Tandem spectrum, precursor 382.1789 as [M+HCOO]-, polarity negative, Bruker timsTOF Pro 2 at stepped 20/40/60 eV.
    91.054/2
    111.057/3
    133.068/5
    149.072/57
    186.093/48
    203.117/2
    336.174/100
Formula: C20H23N3O2
Fragments: 336.174 C20H22N3O2-, 186.093 C12H12NO-, 149.072 C8H9N2O-
Smiles: c1ccccc1CC(NC(=O)CCc1ccncc1)C(=O)NC1CC1
